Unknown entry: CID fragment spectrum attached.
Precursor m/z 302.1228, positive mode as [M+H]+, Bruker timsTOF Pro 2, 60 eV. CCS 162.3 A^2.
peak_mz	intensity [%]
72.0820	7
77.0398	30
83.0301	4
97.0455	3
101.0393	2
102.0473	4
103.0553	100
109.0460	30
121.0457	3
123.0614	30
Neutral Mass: 301.1148
Precursor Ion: C14H21FNO3S+
Fragments: 123.0614 C8H8F+; 121.0457 C8H6F+; 109.0460 C7H6F+; 97.0455 C6H6F+; 72.0820 C4H10N+
Diagnostic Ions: 109.0460 = fluorobenzyl
Formula: C14H20FNO3S
Rdbe: 5
Groups: amide; sulfone; benzene ring; aryl fluoride
Name: 3-(3-fluorophenyl)-N-(2-methanesulfonyl-2-methylpropyl)propanamide
Smiles: CC(C)(CNC(=O)CCc1cccc(F)c1)S(C)(=O)=O
